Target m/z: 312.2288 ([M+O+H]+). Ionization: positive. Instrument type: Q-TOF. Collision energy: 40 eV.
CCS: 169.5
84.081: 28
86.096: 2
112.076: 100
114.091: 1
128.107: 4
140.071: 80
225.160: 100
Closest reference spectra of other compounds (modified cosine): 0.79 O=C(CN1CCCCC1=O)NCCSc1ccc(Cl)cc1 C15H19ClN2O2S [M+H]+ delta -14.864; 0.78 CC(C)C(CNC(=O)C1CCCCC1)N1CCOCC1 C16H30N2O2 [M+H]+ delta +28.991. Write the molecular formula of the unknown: C16H29N3O2. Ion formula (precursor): C16H30N3O3+. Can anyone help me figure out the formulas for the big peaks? 225.160 C12H21N2O2+, 140.071 C7H10NO2+, 128.107 C7H14NO+, 112.076 C6H10NO+, 84.081 C5H10N+. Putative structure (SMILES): C(C)N(CCCN1CCCC1)C(=O)CN1CCCCC1=O.
